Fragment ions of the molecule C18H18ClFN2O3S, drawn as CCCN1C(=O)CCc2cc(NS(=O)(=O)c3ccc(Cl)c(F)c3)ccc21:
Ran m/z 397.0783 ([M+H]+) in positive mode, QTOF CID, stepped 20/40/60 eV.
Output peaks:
# tall (above 30% of base peak)
397.0788,162.0793,161.0717,204.1265,133.0767
# medium (5-30%)
355.0314,107.0732
# short (below 5%)
144.0687,117.0577,135.0682,106.0652,145.0748,203.1179
CCS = 195.0
